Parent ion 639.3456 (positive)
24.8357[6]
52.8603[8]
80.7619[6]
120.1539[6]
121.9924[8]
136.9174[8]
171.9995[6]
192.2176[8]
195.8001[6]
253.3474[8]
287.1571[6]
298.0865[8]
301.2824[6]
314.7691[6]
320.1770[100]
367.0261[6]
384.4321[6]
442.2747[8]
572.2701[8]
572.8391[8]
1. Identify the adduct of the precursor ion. [2M+H]+
2. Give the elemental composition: C17H22FN3O2
3. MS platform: Bruker timsTOF Pro 2
4. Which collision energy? 40 eV
5. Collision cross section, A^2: 244.0
